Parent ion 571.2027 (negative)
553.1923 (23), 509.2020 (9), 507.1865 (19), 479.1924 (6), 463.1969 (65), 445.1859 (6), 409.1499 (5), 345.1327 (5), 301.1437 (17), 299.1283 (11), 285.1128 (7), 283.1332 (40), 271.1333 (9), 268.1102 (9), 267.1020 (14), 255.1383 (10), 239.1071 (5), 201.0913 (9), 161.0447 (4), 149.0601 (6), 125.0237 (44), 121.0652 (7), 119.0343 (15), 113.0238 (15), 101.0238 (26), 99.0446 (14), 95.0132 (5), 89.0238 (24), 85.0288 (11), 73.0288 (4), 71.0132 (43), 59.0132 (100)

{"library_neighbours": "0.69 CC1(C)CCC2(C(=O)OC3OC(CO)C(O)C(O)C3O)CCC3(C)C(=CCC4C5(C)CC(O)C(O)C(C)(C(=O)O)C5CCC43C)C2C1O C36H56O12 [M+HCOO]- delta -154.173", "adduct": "[M-H]-", "formula": "C26H36O14", "fragments": "463.1969 C24H31O9-, 283.1332 C18H19O3-, 125.0237 C6H5O3-, 71.0132 C3H3O2-, 59.0132 C2H3O2-", "groups": "lactone, alcohol, glycoside", "smiles": "C=C1C(O)C2(O)OCC34C(CC5C(C)=CC(OC6OC(CO)C(O)C(O)C6O)C(O)C5(C)C23)OC(=O)C(O)C14O", "name": "Eurycomanol 2-O-", "reported_from": "Eurycoma longifolia", "instrument": "Orbitrap ID-X", "collision_energy": "merged NCE 15/20/30/60"}
